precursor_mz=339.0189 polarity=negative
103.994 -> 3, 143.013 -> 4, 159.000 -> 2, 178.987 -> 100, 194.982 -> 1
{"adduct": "[M-H]-", "neutral_mass": "340.0260", "candidate_formulas": "C12H12ClF3N2O2S (+0.5 ppm), C11H18ClN2O2PS2 (+7.6 ppm), C15H8F4N2OS (-9.3 ppm); 132 CHNOPSFCl formulas within 10 ppm", "formula": "C12H12ClF3N2O2S", "fragments": "178.987 C7H3ClF3-", "rdbe": "6", "groups": "secondary amine; sulfonamide; benzene ring; piperidine; pyrrolidine; trifluoromethyl; aryl chloride", "smiles": "O=S(=O)(NC1C2CNCC21)c1ccc(Cl)cc1C(F)(F)F", "name": "N-[(1R,5S,6R)-3-azabicyclo[3.1.0]hexan-6-yl]-4-chloro-2-(trifluoromethyl)benzene-1-sulfonamide", "instrument": "Bruker timsTOF Pro 2", "collision_energy": "60 eV", "ccs": "166.0"}
